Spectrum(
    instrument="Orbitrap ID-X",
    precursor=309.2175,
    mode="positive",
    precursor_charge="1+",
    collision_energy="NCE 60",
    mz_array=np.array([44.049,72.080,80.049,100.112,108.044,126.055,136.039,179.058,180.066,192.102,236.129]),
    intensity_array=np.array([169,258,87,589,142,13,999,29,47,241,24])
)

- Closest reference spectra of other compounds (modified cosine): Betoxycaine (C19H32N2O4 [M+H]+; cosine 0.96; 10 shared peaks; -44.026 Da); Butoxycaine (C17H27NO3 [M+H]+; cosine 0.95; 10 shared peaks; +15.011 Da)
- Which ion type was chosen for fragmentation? [M+H]+
- Neutral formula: C17H28N2O3
- Assign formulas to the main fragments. 192.102 C11H14NO2+; 180.066 C9H10NO3+; 136.039 C7H6NO2+; 108.044 C6H6NO+; 100.112 C6H14N+; 80.049 C5H6N+; 72.080 C4H10N+; 44.049 C2H6N+
- Please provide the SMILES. CCCCOc1cc(C(=O)OCCN(CC)CC)ccc1N
- So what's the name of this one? Oxybuprocaine
